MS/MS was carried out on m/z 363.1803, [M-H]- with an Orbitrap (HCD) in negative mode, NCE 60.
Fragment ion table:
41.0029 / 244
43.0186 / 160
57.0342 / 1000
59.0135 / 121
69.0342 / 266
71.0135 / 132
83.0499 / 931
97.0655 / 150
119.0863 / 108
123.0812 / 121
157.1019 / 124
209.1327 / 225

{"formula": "C20H28O6", "np_class": "Terpenoids > Diterpenoids > Norlabdane diterpenoids", "smiles": "O=C(O)C=C(C=CC1C(=C)CCC2C(C)(CO)C(O)CCC12C)C(=O)O", "name": "Andrographic acid"}
